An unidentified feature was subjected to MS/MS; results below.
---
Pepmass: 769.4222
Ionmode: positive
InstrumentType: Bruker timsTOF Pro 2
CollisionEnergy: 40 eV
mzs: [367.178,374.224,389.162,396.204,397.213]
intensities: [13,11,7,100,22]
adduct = [2M+Na]+
neutral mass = 373.2154
fragments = 396.204 C24H27N3NaO+; 367.178 C23H24N2NaO+
formula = C24H27N3O
rdbe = 13
smiles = Cc1ccc(CN(C(=O)NCc2cccn2C)C2CCc3ccccc32)cc1
